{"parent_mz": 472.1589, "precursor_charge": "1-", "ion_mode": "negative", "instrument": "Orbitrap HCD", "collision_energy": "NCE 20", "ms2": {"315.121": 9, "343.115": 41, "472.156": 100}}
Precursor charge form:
[M-H]-
Candidate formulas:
C22H26F3NO7 (+0.1 ppm), C20H23N7O7 (+0.6 ppm), C21H27N7O2S2 (-1.2 ppm), C21H22ClF2N9 (+1.5 ppm), C15H24ClF4N9O2 (-3.4 ppm); 129 CHNOPSFCl formulas within 5 ppm
What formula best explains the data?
C20H23N7O7
Natural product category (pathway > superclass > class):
Alkaloids > Pseudoalkaloids
Candidate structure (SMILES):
Nc1nc(=O)c2c([nH]1)NCC(CNc1ccc(C(=O)NC(CCC(=O)O)C(=O)O)cc1)N2C=O
Name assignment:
Calcium levofolinate
Give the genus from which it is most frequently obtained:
Homo
